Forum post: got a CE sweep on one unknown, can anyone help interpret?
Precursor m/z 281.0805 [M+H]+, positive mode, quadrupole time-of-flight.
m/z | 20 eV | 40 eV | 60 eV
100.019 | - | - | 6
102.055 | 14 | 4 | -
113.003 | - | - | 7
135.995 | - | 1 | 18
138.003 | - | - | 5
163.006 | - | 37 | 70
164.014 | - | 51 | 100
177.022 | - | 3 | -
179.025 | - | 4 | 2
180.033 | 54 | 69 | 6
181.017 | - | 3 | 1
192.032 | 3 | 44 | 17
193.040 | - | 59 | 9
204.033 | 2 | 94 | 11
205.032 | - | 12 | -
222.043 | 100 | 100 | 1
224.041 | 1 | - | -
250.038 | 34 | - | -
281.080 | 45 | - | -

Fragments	250.038 C11H9ClN3O2+; 222.043 C10H9ClN3O+; 204.033 C10H7ClN3+; 192.032 C9H7ClN3+; 180.033 C8H7ClN3+; 163.006 C8H4ClN2+; 102.055 C4H8NO2+
Formula	C12H13ClN4O2
Smiles	CNC(=O)C(O)CNc1ccc2cc(Cl)cnc2n1
